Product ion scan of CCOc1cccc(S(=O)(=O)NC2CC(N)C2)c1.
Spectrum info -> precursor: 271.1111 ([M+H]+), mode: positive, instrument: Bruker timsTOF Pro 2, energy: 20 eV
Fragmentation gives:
-----
77.0400/3 (C6H5+)
91.0559/2
121.0656/100 (C8H9O+)
139.0755/3
149.0716/6
185.0273/38 (C8H9O3S+)
254.0855/16 (C12H16NO3S+)
-----
CCS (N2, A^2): 180.6
